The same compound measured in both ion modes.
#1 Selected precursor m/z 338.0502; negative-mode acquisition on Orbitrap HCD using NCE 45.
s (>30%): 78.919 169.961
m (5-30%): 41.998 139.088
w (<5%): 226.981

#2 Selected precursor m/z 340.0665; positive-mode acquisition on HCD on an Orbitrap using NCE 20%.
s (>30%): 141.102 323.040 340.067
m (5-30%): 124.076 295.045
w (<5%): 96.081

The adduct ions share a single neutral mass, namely 339.0575 from 338.0502 as [M-H]-; 339.0592 from 340.0665 as [M+H]+.
State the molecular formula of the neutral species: C14H18BrN3O2. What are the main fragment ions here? from the [M-H]- precursor, 226.981 C8H8BrN2O-, 169.961 C6H5BrN-, 139.088 C7H11N2O-, 78.919 Br-, 41.998 CNO-. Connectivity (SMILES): C1(C(N)=O)CCN(CC(=O)Nc2ccc(Br)cc2)CC1.
